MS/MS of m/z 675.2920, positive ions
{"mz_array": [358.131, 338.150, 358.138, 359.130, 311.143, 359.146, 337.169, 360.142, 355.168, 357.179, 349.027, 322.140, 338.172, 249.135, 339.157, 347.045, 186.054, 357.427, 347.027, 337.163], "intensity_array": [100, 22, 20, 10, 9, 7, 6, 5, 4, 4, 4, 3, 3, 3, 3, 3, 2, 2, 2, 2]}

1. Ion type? [2M+H]+
2. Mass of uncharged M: 337.1426
3. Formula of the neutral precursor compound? C19H19N3O3
4. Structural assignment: C1(C2CC2)COCCN1C(=O)Cn1cc(C#N)c(=O)c2ccccc21
5. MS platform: Bruker timsTOF Pro 2
6. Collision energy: 40 eV
7. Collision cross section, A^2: 253.4
